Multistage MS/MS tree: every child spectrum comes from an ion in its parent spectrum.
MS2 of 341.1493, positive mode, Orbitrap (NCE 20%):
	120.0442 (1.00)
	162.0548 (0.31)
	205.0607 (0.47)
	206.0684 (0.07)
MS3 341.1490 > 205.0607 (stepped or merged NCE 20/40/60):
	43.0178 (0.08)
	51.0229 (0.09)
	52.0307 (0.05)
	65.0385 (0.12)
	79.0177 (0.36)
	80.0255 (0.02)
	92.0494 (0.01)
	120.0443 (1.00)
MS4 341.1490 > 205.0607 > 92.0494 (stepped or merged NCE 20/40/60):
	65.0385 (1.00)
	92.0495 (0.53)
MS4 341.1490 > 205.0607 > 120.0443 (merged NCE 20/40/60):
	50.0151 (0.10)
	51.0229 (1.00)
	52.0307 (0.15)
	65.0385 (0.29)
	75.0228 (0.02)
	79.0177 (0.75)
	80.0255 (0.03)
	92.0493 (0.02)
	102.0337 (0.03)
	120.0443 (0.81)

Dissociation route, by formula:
C19H21N2O4+ -(C9H12O)-> C10H9N2O3+
{"adduct": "[M+H]+", "formula": "C19H20N2O4", "smiles": "CCCc1ccc(OCc2ccc(C(=O)Nc3cc(C)on3)o2)cc1"}
